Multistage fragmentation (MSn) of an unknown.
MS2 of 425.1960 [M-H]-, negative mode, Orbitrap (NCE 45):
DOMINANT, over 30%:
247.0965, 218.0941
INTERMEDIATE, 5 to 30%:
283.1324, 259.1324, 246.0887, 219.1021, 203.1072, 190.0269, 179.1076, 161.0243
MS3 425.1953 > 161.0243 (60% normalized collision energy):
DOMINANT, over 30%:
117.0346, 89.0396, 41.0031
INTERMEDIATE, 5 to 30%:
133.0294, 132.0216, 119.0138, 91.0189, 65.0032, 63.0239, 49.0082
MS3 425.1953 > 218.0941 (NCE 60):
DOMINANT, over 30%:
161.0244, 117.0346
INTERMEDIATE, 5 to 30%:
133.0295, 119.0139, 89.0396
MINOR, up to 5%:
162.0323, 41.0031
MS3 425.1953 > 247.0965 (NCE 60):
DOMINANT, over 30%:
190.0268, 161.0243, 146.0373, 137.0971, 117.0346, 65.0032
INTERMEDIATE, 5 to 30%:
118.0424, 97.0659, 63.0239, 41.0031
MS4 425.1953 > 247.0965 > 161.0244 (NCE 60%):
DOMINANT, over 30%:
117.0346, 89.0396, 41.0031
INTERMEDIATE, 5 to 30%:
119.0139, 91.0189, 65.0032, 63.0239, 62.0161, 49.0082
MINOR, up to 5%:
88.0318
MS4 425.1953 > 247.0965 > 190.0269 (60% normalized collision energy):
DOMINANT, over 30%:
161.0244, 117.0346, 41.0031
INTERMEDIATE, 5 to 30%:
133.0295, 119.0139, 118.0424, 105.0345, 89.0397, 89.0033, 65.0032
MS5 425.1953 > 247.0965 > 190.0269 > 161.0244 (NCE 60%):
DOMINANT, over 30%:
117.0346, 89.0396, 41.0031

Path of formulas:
C25H29O6- -(C16H24O3)-> C9H5O3-
C25H29O6- -(C12H15O3)-> C13H14O3-
C25H29O6- -(C11H14O2)-> C14H15O4- -(C5H10O)-> C9H5O3-
C25H29O6- -(C11H14O2)-> C14H15O4- -(C4H9)-> C10H6O4- -(CHO)-> C9H5O3-
Question: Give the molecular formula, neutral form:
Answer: C25H30O6
Question: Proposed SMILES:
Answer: CCCCCc1cc2cc(O)cc(Oc3c(O)cc(O)cc3CCCCC)c2c(=O)o1
